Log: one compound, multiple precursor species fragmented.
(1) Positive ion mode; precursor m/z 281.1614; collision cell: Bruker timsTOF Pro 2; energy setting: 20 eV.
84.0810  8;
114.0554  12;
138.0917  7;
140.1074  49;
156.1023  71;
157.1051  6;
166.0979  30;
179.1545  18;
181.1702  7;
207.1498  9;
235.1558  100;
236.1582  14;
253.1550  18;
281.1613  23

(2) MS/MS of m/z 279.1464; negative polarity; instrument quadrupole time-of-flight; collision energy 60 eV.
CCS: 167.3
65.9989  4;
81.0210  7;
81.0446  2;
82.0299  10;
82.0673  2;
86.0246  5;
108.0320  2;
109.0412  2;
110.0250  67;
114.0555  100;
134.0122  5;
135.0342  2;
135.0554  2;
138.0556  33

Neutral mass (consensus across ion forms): 280.1541 from 281.1614 as [M+H]+, 280.1537 from 279.1464 as [M-H]-
Formula: C13H20N4O3
Fragments: from the [M+H]+ precursor, 235.1558 C12H19N4O+, 166.0979 C8H12N3O+, 114.0554 C5H8NO2+, 84.0810 C5H10N+
Smiles: C1CCC(C(=O)O)N1C(=O)c1cn(CCC(C)C)nn1
